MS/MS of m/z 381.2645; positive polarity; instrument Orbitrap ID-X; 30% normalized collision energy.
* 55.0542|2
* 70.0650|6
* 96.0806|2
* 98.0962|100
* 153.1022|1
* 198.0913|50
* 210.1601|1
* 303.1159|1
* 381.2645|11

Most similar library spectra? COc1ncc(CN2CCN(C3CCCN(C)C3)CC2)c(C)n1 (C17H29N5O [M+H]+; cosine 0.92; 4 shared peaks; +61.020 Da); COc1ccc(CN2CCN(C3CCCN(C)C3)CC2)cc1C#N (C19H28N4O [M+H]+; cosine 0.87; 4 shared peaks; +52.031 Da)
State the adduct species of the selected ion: [M+H]+
Formulas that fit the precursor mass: C19H37FO6 (-0.5 ppm), C23H32N4O (-1.0 ppm), C16H29FN10 (+3.0 ppm); 13 CHNOPSFCl formulas within 5 ppm
Neutral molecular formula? C23H32N4O
Fragment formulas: 198.0913 C13H12NO+, 98.0962 C6H12N+, 70.0650 C4H8N+
Please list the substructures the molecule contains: amide, tertiary amine, benzene ring, piperidine, piperazine
Exam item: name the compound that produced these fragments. 1-[1-METHYL-4-(4-METHYLPHENYL)-1H-PYRROLE-2-CARBONYL]-4-(1-METHYLPIPERIDIN-4-YL)PIPERAZINE
Predicted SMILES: Cc1ccc(-c2cc(C(=O)N3CCN(C4CCN(C)CC4)CC3)n(C)c2)cc1
